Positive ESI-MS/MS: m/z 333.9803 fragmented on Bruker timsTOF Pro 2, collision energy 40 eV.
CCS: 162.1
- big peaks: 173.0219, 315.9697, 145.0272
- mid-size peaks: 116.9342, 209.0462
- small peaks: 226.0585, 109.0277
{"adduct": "[M+H]+", "neutral_mass": "332.9725", "precursor_ion": "C11H8BrF3N3O+", "fragments": "315.9697 C11H6BrF3N3+, 173.0219 C8H4F3O+, 145.0272 C7H4F3+", "neutral_losses": "H2O (water) to 315.9697", "formula": "C11H7BrF3N3O", "rdbe": "8", "smiles": "O=C(Nc1n[nH]cc1Br)c1cccc(C(F)(F)F)c1", "name": "N-(4-bromo-1H-pyrazol-3-yl)-3-(trifluoromethyl)benzamide"}
